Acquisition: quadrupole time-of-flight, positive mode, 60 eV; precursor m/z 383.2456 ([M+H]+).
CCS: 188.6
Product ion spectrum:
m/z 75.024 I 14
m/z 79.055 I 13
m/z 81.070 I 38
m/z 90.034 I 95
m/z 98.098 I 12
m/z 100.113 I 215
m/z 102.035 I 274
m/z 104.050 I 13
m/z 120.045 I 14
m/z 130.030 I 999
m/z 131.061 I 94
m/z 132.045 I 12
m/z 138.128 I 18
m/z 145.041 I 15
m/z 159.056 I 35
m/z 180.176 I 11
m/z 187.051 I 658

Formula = C22H30N4O2
Smiles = N1(C2CCC(NC(=O)c3ccccc3-c3nc(C)no3)CC2)CCC(C)CC1
